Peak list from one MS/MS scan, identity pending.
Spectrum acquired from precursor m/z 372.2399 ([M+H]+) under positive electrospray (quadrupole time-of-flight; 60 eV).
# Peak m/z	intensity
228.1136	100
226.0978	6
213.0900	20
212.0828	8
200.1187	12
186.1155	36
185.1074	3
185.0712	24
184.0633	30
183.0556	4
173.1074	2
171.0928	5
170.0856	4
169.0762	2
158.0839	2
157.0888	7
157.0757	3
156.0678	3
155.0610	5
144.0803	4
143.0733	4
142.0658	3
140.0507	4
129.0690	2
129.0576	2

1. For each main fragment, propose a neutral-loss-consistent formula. 228.1136 C13H14N3O+; 226.0978 C13H12N3O+; 212.0828 C12H10N3O+; 200.1187 C12H14N3+; 186.1155 C12H14N2+; 185.0712 C11H9N2O+; 171.0928 C11H11N2+; 155.0610 C10H7N2+
2. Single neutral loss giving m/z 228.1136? C7H16N2O
3. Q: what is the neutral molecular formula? C20H29N5O2
4. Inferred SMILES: CN(C)CC1CN(C(=O)NCc2cc(N(C)C)nc3ccccc23)CCO1
